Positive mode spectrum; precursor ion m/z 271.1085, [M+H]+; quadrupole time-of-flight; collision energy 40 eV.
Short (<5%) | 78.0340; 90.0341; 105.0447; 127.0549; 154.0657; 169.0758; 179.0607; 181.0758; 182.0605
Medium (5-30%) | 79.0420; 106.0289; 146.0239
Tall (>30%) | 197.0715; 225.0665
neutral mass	270.1004
precursor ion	C15H15N2O3+
fragments	225.0665 C13H9N2O2+; 197.0715 C12H9N2O+; 146.0239 C8H4NO2+
neutral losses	C2H6O (ethanol) to 225.0665; C3H6O2 (C3H6O2 (methyl acetate or propionic acid)) to 197.0715
formula	C15H14N2O3
rdbe	10
groups	ester, amide, benzene ring, pyridine
smiles	c1cccc(C(=O)OCC)c1NC(=O)c1ccncc1
name	ethyl 2-(pyridine-4-amido)benzoate
